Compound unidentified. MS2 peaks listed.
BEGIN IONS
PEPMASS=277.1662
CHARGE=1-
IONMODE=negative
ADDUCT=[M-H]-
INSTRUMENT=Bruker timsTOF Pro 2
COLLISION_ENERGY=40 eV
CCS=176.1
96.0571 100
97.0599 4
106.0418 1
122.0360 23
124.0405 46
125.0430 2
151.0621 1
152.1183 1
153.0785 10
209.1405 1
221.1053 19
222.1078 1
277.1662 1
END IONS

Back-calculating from [M-H]-, 277.1662 + 1.0073 yields a neutral mass of 278.1735 Da.
Mass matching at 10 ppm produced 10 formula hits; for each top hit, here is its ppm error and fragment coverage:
C9H23ClN8 +0.2 ppm, 96%
C14H30OS2 -1.2 ppm, 84%
C14H22N4O2 -2.9 ppm, 97%
On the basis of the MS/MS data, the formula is C14H22N4O2 (-2.9 ppm; 6 rings and double bonds).
Annotated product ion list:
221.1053 C10H13N4O2-, loss of butene (C4H8)
153.0785 C6H9N4O-, loss of C8H12O
124.0405 C6H6NO2-, loss of C8H15N3
122.0360 C5H4N3O-, loss of C9H17NO
96.0571 C4H6N3-, loss of C10H15NO2
Structure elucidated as Cc1cc(NC(=O)CNC(=O)C2CC2)n(C(C)(C)C)n1; its formula is C14H22N4O2.
